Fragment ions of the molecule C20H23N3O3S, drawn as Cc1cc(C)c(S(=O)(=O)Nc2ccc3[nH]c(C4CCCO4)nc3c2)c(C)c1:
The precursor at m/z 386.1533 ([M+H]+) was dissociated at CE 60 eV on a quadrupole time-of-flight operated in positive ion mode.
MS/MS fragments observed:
119.061 | 11
133.064 | 15
145.064 | 8
145.077 | 7
146.072 | 100
157.076 | 13
158.076 | 52
170.072 | 40
172.087 | 65
184.088 | 46
185.096 | 80
203.106 | 52
